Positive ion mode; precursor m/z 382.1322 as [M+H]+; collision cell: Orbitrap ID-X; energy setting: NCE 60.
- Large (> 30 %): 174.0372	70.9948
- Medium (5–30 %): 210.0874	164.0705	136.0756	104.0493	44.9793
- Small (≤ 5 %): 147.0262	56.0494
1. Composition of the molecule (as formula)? C19H19N5O2S
2. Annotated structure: O=C(NCc1csc(-c2ccccc2)n1)c1ccc(N2CCOCC2)nn1
